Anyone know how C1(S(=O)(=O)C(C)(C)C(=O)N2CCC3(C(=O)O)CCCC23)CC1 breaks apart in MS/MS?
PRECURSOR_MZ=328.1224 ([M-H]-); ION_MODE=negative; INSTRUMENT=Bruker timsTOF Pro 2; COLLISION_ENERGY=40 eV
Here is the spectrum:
peak 178.1238 4 <C11H16NO->
peak 147.0488 6 <C6H11O2S->
peak 107.0173 100 <C3H7O2S->
peak 105.0016 21 <C3H5O2S->
peak 63.9626 4 <O2S->
CCS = 171.9
